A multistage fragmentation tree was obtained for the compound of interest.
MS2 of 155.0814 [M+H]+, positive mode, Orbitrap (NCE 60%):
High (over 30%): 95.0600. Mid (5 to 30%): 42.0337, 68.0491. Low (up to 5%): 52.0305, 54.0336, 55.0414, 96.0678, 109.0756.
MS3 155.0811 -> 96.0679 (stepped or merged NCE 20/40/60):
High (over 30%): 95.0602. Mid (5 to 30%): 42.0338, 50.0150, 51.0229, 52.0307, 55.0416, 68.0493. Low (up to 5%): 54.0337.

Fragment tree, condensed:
C7H11N2O2+ -(C2H3O2)-> C5H8N2+
{"formula": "C7H10N2O2", "smiles": "Cn1nccc1CCC(=O)O"}
